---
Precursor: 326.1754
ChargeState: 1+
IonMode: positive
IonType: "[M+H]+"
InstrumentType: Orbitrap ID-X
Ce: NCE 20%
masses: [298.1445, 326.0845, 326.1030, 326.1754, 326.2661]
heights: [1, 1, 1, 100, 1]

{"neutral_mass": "325.1678", "candidate_formulas": "C20H23NO3 (+1.0 ppm), C13H23N7OS (-1.1 ppm), C12H27N3O5S (+3.0 ppm); 14 CHNOPSFCl formulas within 5 ppm", "formula": "C20H23NO3"}
